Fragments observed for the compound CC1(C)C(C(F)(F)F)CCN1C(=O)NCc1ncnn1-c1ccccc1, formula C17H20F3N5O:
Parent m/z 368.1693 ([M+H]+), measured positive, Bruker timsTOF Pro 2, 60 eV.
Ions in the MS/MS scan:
Large (>30%)	131.0611 152.0689 [C6H9F3N+] 158.0720
Medium (5-30%)	77.0395 82.0659 [C5H8N+] 83.0739 [C5H9N+] 91.0374 104.0501 109.0456 111.0609 [C7H8F+] 117.0568 128.0877 [C7H11FN+] 157.0639
Small (<5%)	91.0549 103.0363 [C5H5F2+] 103.0548
